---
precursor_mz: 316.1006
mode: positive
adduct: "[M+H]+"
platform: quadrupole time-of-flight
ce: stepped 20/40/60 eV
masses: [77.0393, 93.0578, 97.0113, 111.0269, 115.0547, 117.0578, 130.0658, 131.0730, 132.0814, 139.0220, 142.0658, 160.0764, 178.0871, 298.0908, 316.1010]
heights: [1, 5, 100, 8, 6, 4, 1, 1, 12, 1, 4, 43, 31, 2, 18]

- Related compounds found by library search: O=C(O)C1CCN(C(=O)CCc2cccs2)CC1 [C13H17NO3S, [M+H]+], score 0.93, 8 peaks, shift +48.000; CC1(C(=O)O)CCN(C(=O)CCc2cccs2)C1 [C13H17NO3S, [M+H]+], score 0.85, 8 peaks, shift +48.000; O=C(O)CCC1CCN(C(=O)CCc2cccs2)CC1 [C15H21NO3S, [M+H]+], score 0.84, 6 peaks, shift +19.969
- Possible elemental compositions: C17H17NO3S (+1.3 ppm), C12H18ClN5OS (+4.0 ppm), C11H20Cl2FN3O2 (+5.3 ppm); 49 CHNOPSFCl formulas within 10 ppm
- Top-ranked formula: C17H17NO3S
- Which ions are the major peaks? 178.0871 C10H12NO2+, 160.0764 C10H10NO+, 142.0658 C10H8N+, 132.0814 C9H10N+, 115.0547 C9H7+, 111.0269 C6H7S+, 97.0113 C5H5S+, 93.0578 C6H7N+
- Which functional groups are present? carboxylic acid, amide, benzene ring, thiophene
- Which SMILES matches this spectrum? O=C(CCc1cccs1)Nc1ccc(C2CC2C(=O)O)cc1
